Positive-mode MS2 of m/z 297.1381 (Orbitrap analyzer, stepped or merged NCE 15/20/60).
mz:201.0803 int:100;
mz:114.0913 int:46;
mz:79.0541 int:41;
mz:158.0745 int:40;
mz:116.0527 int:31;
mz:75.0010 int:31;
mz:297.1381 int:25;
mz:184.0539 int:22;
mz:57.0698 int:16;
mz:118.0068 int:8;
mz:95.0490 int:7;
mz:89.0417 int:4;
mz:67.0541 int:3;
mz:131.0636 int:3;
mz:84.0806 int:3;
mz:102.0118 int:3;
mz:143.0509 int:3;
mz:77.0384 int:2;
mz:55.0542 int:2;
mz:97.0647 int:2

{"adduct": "[M+H]+", "candidate_formulas": "C13H26ClO3P (0.0 ppm), C13H20N4O2S (+0.4 ppm), C21H16N2 (-1.8 ppm), C12H24O6S (+4.9 ppm); 13 CHNOPSFCl formulas within 5 ppm", "formula": "C13H20N4O2S", "fragments": "201.0803 C7H13N4OS+; 184.0539 C7H10N3OS+; 158.0745 C6H12N3S+; 114.0913 C6H12NO+; 79.0541 C6H7+", "groups": "alcohol, urea", "smiles": "C1=CC(CO)CC1NC(=O)Nc1nc(C(C)(C)C)ns1"}
